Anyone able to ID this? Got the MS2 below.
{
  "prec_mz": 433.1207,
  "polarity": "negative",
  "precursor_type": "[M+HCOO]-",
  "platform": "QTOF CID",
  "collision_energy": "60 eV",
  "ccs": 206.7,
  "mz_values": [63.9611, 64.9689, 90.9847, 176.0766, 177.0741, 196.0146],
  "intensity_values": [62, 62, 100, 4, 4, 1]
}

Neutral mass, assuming [M+HCOO]-: 433.1207 - 44.9982 = 388.1225 Da.
Candidate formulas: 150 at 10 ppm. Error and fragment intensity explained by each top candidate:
C17H25ClN2O4S +0.4 ppm, 100%
C21H19F3N2S +1.0 ppm, 100%
C19H16N8S +1.6 ppm, 100%
Tie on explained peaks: C17H25ClN2O4S vs C19H16N8S. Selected C17H25ClN2O4S at +0.4 ppm, RDBE 6.
Observed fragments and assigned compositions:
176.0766 C7H14NO2S-, loss of C11H12ClNO4
90.9847 C2H3O2S-, loss of C16H23ClN2O4
64.9689 HO2S-, loss of C18H25ClN2O4
63.9611 O2S-, loss of C18H26ClN2O4
Rough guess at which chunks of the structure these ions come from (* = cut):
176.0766 *N1CCC(C)(C)S(=O)(=O)CC1
90.9847 *CCS(*)(=O)=O
Assigned: N-[2-(4-chlorophenyl)-2-methoxyethyl]-7,7-dimethyl-1,1-dioxo-1lambda6,4-thiazepane-4-carboxamide / C17H25ClN2O4S / COC(CNC(=O)N1CCC(C)(C)S(=O)(=O)CC1)c1ccc(Cl)cc1
